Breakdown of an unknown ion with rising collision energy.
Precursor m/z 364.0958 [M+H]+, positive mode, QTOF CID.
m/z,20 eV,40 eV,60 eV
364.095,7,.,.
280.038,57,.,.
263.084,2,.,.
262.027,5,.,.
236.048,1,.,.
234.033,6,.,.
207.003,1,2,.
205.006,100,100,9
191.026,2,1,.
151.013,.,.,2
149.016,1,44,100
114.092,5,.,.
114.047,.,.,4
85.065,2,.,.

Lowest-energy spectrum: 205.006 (C11H6ClO2+) on top. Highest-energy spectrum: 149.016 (C9H6Cl+) on top.
Main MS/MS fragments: 280.038 C13H11ClNO4+; 205.006 C11H6ClO2+; 149.016 C9H6Cl+. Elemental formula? C18H18ClNO5. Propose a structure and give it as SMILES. C1CC(N(CC(=O)O)C(=O)c2ccc(-c3ccccc3Cl)o2)CCO1.
